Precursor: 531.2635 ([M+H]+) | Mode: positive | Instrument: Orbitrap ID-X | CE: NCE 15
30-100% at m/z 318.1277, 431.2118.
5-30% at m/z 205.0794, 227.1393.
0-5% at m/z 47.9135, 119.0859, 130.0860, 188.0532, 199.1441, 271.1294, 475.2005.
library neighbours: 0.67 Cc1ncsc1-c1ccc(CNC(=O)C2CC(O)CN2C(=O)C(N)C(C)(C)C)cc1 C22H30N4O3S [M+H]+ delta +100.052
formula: C27H38N4O5S
fragments: 475.2005 C23H31N4O5S+; 431.2118 C22H31N4O3S+; 227.1393 C11H19N2O3+; 205.0794 C11H13N2S+; 188.0532 C11H10NS+
smiles: Cc1ncsc1-c1ccc(CNC(=O)C2CC(O)CN2C(=O)C(NC(=O)OC(C)(C)C)C(C)(C)C)cc1
name: (S,R,S)-AHPC-Boc
